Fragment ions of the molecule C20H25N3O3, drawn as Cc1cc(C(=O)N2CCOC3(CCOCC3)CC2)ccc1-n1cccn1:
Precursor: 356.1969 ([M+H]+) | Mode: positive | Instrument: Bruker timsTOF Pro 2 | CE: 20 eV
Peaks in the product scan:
185.0716[100] (C11H9N2O+)
258.1242[54] (C14H16N3O2+)
356.1967[50] (C20H26N3O3+)
246.1242[28] (C13H16N3O2+)
229.0981[6] (C13H13N2O2+)
338.1854[5] (C20H24N3O2+)
154.1232[2] (C9H16NO+)
Collision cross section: 192.2
